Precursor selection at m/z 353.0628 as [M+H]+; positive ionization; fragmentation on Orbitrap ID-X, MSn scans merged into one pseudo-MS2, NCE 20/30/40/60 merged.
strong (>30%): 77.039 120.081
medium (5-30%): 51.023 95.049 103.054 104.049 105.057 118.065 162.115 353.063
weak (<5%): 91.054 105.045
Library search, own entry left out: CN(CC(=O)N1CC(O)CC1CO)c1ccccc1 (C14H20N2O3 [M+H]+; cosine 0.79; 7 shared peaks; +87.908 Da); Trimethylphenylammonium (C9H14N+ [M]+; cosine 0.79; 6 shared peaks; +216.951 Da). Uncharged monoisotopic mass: 352.0551. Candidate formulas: C9H15F3N2O7S (+0.9 ppm), C15H16N2O4S2 (+1.1 ppm), C14H18ClFO5S (+2.2 ppm), C14H21ClO4S2 (-4.1 ppm); 72 CHNOPSFCl formulas within 5 ppm. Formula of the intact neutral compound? C15H16N2O4S2. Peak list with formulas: 162.115 C10H14N2+, 120.081 C8H10N+, 77.039 C6H5+. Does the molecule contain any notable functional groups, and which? carboxylic acid, aniline nitrogen, sulfonamide, benzene ring, piperazine, thiophene. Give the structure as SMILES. O=C(O)c1cc(S(=O)(=O)N2CCN(c3ccccc3)CC2)cs1.
